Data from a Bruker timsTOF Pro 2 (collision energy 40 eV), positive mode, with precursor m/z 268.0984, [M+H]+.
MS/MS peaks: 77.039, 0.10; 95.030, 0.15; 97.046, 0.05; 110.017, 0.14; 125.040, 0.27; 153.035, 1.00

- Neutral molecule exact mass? 267.0907
- Which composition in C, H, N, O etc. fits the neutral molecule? C13H14FNO4
- Major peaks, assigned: 153.035 C8H6FO2+; 125.040 C7H6FO+; 95.030 C6H4F+
- Deduced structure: COc1cccc(C(=O)NC2(C(=O)O)CCC2)c1F
